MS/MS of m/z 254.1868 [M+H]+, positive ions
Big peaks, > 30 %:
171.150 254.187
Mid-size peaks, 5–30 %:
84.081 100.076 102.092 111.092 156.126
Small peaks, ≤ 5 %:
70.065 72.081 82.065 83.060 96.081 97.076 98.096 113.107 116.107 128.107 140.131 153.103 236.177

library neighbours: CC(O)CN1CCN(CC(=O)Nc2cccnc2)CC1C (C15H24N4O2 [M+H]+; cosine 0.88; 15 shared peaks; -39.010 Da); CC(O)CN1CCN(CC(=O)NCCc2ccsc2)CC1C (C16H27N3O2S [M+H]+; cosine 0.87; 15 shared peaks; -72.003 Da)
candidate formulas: C13H23N3O2 (+2.0 ppm), C10H24FN3O3 (-2.6 ppm), C8H24ClN7 (+5.3 ppm)
formula: C13H23N3O2
smiles: c1c(CN2CCN(CC(C)O)C(C)C2)noc1C
instrument: Bruker timsTOF Pro 2
collision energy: stepped 20/40/60 eV
ccs: 159.2
